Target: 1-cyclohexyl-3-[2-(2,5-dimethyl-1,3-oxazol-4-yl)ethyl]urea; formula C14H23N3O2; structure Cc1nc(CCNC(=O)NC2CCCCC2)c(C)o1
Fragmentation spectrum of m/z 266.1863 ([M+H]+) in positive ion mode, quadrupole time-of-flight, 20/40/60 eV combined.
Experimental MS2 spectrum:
70.0658:11[C4H8N+] 83.0497:4[C5H7O+] 100.1125:7[C6H14N+] 112.0761:26[C6H10NO+] 124.0761:32[C7H10NO+] 141.1026:78[C7H13N2O+] 167.0819:100[C8H11N2O2+] 266.1868:5[C14H24N3O2+]
